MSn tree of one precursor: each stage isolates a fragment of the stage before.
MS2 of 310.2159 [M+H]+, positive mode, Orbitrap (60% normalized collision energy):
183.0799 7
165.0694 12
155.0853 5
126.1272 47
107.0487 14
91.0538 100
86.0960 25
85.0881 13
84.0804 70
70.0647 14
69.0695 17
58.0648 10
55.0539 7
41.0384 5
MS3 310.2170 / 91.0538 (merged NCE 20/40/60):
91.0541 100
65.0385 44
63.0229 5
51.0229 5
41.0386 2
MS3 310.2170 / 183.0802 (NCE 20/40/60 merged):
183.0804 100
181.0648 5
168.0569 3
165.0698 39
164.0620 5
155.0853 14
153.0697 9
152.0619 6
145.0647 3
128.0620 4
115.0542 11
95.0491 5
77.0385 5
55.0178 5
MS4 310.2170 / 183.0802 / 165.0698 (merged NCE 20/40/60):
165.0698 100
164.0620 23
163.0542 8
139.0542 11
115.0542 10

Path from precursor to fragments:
C21H28NO+, minus C14H21NO gives C7H7+
C21H28NO+, minus C8H17N gives C13H11O+, minus H2O gives C13H9+
{"formula": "C21H27NO", "class": "Benzene and substituted derivatives / Diphenylmethanes", "smiles": "CC(COc1ccccc1Cc1ccccc1)N1CCCCC1", "name": "Benproperine"}
